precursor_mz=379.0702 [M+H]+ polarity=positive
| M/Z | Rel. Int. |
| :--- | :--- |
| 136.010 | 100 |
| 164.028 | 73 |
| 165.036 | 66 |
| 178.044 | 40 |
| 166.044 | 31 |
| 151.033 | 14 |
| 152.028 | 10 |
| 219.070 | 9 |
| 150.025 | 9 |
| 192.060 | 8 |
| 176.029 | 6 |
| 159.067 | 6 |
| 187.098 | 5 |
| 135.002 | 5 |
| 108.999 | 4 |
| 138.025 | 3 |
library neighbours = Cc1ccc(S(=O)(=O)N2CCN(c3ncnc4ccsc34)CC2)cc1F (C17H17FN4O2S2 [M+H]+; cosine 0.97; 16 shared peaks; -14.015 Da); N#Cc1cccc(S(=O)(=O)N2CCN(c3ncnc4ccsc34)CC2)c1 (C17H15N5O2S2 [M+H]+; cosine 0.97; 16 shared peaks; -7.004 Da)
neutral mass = 378.0620
formula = C16H15FN4O2S2
precursor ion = C16H16FN4O2S2+
fragments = 219.070 C10H11N4S+
smiles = O=S(=O)(c1ccc(F)cc1)N1CCN(c2ncnc3ccsc23)CC1
name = 1-(4-fluorobenzenesulfonyl)-4-{thieno[3,2-d]pyrimidin-4-yl}piperazine
instrument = Bruker timsTOF Pro 2
collision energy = 60 eV
ccs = 182.4
